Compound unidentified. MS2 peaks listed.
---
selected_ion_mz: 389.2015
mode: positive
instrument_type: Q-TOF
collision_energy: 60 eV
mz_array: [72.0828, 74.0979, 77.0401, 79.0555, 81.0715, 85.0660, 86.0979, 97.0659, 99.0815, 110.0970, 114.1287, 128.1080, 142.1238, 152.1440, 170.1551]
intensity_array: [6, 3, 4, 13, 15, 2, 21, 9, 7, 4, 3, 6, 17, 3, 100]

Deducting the [M+H]+ adduct from the precursor gives 389.2015 - 1.0073 = 388.1942 Da.
A 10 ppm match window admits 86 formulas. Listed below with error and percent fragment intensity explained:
C15H23F3N8O -1.2 ppm, 100%
C17H26F6N2O -1.8 ppm, 100%
C20H28N4O2S +2.4 ppm, 100%
C12H24N10O5 +2.9 ppm, 100%
C16H28N4O7 -4.1 ppm, 100%
Product-ion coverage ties C20H28N4O2S with C12H24N10O5; formula assigned as C20H28N4O2S (+2.4 ppm, RDBE 9).
Subformula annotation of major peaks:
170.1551 C10H20NO+, loss of C10H9N3OS
142.1238 C8H16NO+, loss of C12H13N3OS
99.0815 C6H11O+, loss of C14H18N4OS
97.0659 C6H9O+, loss of C14H20N4OS
86.0979 C5H12N+, loss of C15H17N3O2S
81.0715 C6H9+, loss of C14H20N4O2S
79.0555 C6H7+, loss of C14H22N4O2S
Give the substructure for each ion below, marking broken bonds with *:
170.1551 *CN(CCC)CC1CCCCO1
99.0815 *CC1CCCCO1
97.0659 *CC1CCCCO1
86.0979 *CN(C*)CCC
It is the C20H28N4O2S compound drawn as CCCN(Cc1nnc(C(=O)Nc2ccc(C)cc2)s1)CC1CCCCO1.
